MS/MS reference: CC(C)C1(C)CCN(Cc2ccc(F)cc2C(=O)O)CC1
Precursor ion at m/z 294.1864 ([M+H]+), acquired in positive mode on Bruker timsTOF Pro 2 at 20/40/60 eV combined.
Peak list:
m/z 77.0395, 8; 95.0298, 3; 97.0453, 16; 109.0455, 2; 142.1595, 6; 151.0195, 5; 153.0352, 61; 164.0513, 5; 294.1879, 100.
